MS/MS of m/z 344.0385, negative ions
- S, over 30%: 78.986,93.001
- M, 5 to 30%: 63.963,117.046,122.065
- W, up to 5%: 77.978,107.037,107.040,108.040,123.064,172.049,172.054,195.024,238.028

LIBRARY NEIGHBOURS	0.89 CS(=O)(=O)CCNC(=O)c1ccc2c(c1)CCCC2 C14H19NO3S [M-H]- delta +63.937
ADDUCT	[M-H]-
FORMULA	C12H15N3O5S2
PRECURSOR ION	C12H14N3O5S2-
FRAGMENTS	93.001 C2H5O2S-; 78.986 CH3O2S-; 63.963 O2S-
NAME	3-methanesulfonyl-N-(2-methanesulfonylethyl)imidazo[1,5-a]pyridine-1-carboxamide
SMILES	CS(=O)(=O)CCNC(=O)c1nc(S(C)(=O)=O)n2ccccc12
INSTRUMENT	Bruker timsTOF Pro 2
COLLISION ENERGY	40 eV
CCS	179.0
